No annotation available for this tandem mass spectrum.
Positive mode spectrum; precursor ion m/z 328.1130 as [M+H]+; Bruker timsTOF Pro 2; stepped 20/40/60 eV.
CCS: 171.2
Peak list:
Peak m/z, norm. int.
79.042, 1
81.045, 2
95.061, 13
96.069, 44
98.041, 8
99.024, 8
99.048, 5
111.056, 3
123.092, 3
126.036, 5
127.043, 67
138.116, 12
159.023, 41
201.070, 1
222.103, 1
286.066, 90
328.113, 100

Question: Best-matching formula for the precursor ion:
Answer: C14H19FN3O3S+
Question: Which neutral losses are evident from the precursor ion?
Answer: C3H6 (propene) to 286.066
Question: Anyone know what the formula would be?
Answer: C14H18FN3O3S
Question: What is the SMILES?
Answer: Cc1nn(C(C)C)c(C)c1S(=O)(=O)Nc1cc(O)ccc1F
